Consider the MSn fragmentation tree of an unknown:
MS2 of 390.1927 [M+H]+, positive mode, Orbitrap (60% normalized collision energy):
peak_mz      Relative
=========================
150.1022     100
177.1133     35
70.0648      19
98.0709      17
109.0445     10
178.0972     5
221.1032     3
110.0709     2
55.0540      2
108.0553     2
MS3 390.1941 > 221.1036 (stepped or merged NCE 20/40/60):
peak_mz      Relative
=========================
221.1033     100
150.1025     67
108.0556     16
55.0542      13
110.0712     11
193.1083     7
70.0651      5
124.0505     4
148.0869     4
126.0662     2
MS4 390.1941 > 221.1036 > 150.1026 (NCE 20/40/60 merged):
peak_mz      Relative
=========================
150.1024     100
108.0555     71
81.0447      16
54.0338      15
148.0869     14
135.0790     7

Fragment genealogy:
C19H25FN5O3+ -(C9H12FNO)-> C10H13N4O2+ -(C2HNO2)-> C8H12N3+
1. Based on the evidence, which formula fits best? C19H24FN5O3
2. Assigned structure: Cn1ccc(N2CCCC(NC(=O)NC(CO)Cc3ccc(F)cc3)C2=O)n1
